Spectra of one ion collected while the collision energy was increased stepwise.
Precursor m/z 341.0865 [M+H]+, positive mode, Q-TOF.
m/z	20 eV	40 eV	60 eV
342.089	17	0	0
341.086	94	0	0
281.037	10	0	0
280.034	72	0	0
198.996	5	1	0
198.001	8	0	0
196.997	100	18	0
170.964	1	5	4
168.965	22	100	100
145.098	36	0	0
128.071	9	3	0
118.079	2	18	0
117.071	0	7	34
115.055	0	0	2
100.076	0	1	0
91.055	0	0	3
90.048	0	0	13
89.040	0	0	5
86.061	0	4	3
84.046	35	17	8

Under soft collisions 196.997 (C9H10Br+) leads; under hard collisions 168.965 (C7H6Br+) leads.
Which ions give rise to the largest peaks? 280.034 C13H15BrNO+, 196.997 C9H10Br+, 168.965 C7H6Br+, 145.098 C6H13N2O2+, 118.079 C9H10+, 117.071 C9H9+, 84.046 C4H6NO+
Give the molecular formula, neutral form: C15H21BrN2O2
SMILES: CCC(NC(=O)CC1CNCCO1)c1ccc(Br)cc1
